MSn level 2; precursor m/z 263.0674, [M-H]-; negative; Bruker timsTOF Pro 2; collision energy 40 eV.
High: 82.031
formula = C12H12N2O5
smiles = Cc1cc(C(=O)NCc2cc(C)c(C(=O)O)o2)no1
